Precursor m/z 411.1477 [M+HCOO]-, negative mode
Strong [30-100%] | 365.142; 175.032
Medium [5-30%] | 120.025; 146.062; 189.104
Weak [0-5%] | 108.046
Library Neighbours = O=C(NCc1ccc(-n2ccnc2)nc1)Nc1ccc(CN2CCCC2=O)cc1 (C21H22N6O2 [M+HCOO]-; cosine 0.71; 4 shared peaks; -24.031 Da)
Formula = C20H19FN4O2
Precursor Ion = C21H20FN4O4-
Groups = nitrile; urea; benzene ring; pyridine; piperidine; aryl fluoride
Smiles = C12CC(CN(C(=O)NCc3ccc(C#N)c(F)c3)C1)c1cccc(=O)n1C2
Instrument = Bruker timsTOF Pro 2
Collision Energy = stepped 20/40/60 eV
Ccs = 190.4
